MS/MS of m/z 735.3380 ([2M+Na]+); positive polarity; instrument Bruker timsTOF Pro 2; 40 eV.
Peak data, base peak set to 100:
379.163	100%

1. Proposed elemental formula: C20H24N2O4
2. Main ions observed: 379.163 C20H24N2NaO4+
